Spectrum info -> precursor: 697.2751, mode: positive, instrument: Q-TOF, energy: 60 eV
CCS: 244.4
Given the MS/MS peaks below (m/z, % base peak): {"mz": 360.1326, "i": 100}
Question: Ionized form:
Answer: [2M+Na]+
Question: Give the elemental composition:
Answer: C19H19N3O3
Question: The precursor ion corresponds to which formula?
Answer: C38H38N6NaO6+
Question: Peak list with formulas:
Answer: 360.1326 C19H19N3NaO3+
